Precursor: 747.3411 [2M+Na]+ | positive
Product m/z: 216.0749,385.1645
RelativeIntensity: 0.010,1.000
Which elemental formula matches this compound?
C18H23FN4O3
Best-matching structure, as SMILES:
C(c1cccc(F)c1)C(O)CNC(=O)Nc1cnn(CC2CCCO2)c1
MS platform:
Bruker timsTOF Pro 2
Energy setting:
20/40/60 eV combined
Collision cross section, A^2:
256.1
